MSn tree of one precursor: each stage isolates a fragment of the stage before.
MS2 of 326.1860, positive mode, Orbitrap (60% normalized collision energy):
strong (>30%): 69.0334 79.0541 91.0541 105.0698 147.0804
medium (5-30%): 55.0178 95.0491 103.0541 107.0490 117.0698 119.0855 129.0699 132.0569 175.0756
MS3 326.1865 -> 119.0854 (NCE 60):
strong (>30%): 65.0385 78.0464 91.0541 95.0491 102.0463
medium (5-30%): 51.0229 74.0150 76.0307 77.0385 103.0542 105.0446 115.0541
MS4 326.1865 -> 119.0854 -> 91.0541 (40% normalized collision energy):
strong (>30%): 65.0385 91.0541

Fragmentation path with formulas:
C19H24N3O2+ -(C10H13N3O2)-> C9H11+ -(C2H4)-> C7H7+
1. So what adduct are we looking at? [M+H]+
2. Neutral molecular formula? C19H23N3O2
3. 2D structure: O=C(c1cc(C2CC2)oc1C1CC1)N1CCCC(c2ccn[nH]2)C1
